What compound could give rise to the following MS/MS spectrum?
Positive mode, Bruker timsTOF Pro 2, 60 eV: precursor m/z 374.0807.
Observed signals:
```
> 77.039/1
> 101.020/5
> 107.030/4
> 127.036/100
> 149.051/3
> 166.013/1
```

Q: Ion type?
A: [M+H]+
Q: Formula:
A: C15H17F2N3O2S2
Q: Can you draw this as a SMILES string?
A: c1cc(F)cc(F)c1CS(=O)(=O)Nc1nnc(CC2CCCC2)s1
